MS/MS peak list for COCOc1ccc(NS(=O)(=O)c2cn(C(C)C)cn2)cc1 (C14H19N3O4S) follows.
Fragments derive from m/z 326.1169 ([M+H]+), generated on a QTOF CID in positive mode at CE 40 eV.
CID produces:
strong (>30%): 108.0447 [C6H6NO+] 123.0680 [C7H9NO+]
medium (5-30%): 153.0783 [C8H11NO2+]
weak (<5%): 157.0433 [C6H9N2OS+] 114.9963 [C3H3N2OS+] 121.0520 [C7H7NO+] 80.0504 [C5H6N+]
